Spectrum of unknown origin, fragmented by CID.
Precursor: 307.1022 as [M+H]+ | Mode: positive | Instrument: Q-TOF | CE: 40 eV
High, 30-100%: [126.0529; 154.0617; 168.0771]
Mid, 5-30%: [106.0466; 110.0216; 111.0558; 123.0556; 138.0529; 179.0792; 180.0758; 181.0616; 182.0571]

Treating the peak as [M+H]+ leaves a neutral of 307.1022 - 1.0073 = 306.0949 Da.
Taking C11H13F3N4O3 from the 50 candidates at 10 ppm (+3.1 ppm error, RDBE 6).
MS2 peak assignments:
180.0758 C8H10N3O2+, loss of C3H4F3NO
168.0771 C7H10N3O2+, loss of C4H4F3NO
138.0529 C5H7F3N+, loss of C6H7N3O3
126.0529 C4H7F3N+, loss of C7H7N3O3
111.0558 C5H7N2O+, loss of C6H7F3N2O2
It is 3-methyl-6-[3-oxo-4-(2,2,2-trifluoroethyl)piperazin-1-yl]-1,2,3,4-tetrahydropyrimidine-2,4-dione, C11H13F3N4O3; SMILES string Cn1c(=O)cc(N2CCN(CC(F)(F)F)C(=O)C2)[nH]c1=O.
